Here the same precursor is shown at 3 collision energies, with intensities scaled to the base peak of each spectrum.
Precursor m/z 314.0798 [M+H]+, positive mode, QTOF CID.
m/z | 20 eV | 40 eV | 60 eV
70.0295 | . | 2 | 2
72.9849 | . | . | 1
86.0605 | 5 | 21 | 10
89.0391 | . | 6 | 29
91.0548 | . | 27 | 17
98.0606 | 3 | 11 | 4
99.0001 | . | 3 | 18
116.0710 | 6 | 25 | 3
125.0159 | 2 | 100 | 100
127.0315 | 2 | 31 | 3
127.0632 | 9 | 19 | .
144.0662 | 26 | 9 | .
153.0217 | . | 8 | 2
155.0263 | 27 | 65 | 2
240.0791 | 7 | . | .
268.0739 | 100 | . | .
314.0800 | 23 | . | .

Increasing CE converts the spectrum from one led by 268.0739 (C13H15ClNO3+) to one led by 125.0159 (C7H6Cl+).
Question: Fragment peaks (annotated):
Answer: 268.0739 C13H15ClNO3+; 155.0263 C8H8ClO+; 144.0662 C6H10NO3+; 127.0632 C6H9NO2+; 127.0315 C7H8Cl+; 125.0159 C7H6Cl+; 116.0710 C5H10NO2+; 99.0001 C5H4Cl+
Question: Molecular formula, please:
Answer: C14H16ClNO5
Question: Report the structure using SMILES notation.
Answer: Cc1cc(OCC(=O)N2CCOCC2C(=O)O)ccc1Cl
Question: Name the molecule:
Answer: 4-[2-(4-chloro-3-methylphenoxy)acetyl]morpholine-3-carboxylic acid
